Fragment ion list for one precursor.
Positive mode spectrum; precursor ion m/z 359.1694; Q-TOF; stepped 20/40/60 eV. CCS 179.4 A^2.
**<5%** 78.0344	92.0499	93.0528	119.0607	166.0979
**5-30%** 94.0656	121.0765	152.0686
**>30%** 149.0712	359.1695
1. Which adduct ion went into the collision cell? [M+H]+
2. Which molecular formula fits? C16H21F3N4O2
3. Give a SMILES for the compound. CC(=O)N1CC(NC(=O)c2cnccc2N(C)C)CCC1C(F)(F)F
